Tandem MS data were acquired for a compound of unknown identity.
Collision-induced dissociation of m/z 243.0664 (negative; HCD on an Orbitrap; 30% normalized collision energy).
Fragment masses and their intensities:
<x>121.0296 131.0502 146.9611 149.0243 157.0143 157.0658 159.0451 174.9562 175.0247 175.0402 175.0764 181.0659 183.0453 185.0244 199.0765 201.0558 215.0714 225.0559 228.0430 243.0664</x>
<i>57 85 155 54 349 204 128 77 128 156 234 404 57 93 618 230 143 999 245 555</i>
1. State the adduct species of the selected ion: [M-H]-
2. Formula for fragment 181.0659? C13H9O-
3. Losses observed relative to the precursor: H2O (water) to 225.0559
4. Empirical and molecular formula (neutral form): C14H12O4
5. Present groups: phenol, benzene ring
6. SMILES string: Oc1cc(O)cc(C=Cc2c(O)cccc2O)c1
7. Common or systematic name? Gnetol
